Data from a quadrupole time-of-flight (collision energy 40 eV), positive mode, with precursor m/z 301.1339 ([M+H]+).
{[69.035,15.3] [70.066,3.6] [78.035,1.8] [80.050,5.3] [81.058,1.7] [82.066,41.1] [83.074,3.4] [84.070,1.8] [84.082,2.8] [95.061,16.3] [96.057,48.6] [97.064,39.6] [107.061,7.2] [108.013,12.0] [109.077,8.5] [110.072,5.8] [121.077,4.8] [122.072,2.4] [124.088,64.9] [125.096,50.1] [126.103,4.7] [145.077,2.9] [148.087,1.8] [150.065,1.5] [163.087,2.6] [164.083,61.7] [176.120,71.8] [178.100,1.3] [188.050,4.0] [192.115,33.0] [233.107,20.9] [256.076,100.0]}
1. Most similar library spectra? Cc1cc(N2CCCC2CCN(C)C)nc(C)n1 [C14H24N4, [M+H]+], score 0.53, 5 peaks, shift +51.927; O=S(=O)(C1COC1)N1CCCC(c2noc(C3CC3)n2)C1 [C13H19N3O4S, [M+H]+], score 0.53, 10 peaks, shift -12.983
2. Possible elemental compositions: C7H15F3N8O2 (-1.3 ppm), C12H20N4O3S (+3.4 ppm), C11H23Cl2FN4 (-5.9 ppm), C7H18F2N8OS (-8.7 ppm); 37 CHNOPSFCl formulas within 10 ppm
3. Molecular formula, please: C12H20N4O3S
4. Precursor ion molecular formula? C12H21N4O3S+
5. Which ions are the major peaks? 256.076 C10H14N3O3S+, 176.120 C10H14N3+, 124.088 C6H10N3+
6. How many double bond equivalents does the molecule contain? 5
7. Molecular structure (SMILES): CN(C)S(=O)(=O)N1CCCC(c2noc(C3CC3)n2)C1
